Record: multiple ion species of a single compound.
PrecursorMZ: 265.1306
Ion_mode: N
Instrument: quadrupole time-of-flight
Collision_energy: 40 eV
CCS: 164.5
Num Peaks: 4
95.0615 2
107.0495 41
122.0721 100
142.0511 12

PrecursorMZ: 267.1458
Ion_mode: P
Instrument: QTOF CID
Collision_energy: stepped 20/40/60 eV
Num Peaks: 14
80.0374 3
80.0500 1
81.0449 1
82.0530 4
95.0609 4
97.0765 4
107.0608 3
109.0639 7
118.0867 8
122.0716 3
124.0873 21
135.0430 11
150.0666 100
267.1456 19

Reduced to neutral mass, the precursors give 266.1379 from 265.1306 as [M-H]-; 266.1385 from 267.1458 as [M+H]+.
Which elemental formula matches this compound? C12H18N4O3. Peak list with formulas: from the [M-H]- precursor, 142.0511 C6H8NO3-, 122.0721 C6H8N3-. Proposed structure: CCc1ncc(NC(=O)NC2(CO)CCOC2)cn1.
